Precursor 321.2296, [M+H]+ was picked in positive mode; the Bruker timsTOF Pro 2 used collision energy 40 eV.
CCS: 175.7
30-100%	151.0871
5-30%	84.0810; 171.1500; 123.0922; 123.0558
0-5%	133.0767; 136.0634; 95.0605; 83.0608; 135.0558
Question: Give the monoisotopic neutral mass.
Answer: 320.2212
Question: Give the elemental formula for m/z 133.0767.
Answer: C8H9N2+
Question: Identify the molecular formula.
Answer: C17H28N4O2
Question: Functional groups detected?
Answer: amide; tertiary amine; morpholine; pyrrolidine; pyrazole
Question: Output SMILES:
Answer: Cc1n[nH]c(C(C)C)c1C(=O)N1CCC(N2CCOCC2)C1C
Question: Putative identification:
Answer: 4-[(2R,3R)-2-methyl-1-[3-methyl-5-(propan-2-yl)-1H-pyrazole-4-carbonyl]pyrrolidin-3-yl]morpholine
